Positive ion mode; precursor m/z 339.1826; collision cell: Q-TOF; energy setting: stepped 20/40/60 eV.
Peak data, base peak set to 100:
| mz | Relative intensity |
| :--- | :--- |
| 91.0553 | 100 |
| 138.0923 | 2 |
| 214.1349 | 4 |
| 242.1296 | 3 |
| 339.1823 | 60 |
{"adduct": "[M+H]+", "formula": "C19H22N4O2", "diagnostic_ions": "91.0553 = benzyl/tropylium", "smiles": "Cc1noc(C)c1C(C)(C)C(=O)Nc1cnn(Cc2ccccc2)c1"}
